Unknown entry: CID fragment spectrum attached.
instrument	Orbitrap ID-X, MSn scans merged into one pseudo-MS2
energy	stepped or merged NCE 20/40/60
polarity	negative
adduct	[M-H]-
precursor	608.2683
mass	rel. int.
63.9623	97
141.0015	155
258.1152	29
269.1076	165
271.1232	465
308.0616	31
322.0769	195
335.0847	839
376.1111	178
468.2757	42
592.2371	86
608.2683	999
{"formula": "C35H39N5O3S", "smiles": "CCn1c(CCCc2ccc(-c3ccc(NS(=O)(=O)c4ccccc4)cn3)cc2)nn(Cc2ccc(C(C)(C)C)cc2)c1=O"}
